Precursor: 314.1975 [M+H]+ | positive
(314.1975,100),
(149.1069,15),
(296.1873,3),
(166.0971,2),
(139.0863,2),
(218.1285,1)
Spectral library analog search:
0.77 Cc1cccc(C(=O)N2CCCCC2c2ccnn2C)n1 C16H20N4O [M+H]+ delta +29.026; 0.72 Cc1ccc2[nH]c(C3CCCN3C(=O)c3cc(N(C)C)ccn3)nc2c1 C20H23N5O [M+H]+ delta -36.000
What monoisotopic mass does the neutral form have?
313.1903
Top-ranked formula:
C17H23N5O
Precursor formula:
C17H24N5O+
Give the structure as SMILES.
CN(C)c1ccnc(C(=O)N2CCCCC2c2ccnn2C)c1
Instrument:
Orbitrap ID-X
Collision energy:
NCE 20
